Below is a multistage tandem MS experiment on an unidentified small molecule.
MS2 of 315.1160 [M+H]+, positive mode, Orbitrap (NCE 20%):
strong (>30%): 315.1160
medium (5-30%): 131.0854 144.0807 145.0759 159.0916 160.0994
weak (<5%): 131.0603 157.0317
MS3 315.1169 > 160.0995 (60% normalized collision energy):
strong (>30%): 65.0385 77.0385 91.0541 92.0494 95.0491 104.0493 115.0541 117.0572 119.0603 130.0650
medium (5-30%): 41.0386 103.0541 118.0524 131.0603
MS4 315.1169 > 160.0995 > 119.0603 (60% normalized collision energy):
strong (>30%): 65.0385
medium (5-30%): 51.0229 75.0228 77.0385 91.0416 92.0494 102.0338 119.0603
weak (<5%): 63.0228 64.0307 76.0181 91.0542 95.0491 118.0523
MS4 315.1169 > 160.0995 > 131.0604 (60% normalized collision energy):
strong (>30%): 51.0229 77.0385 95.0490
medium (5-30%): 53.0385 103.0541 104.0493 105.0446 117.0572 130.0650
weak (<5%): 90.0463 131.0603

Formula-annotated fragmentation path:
C17H19N2O2S+ -(C7H7O2S)-> C10H12N2+ -(C3H5)-> C7H7N2+
C17H19N2O2S+ -(C7H7O2S)-> C10H12N2+ -(C2H5)-> C8H7N2+
{"formula": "C17H18N2O2S", "smiles": "Cc1ccc(S(=O)(=O)NN=C(c2ccccc2)C2CC2)cc1"}
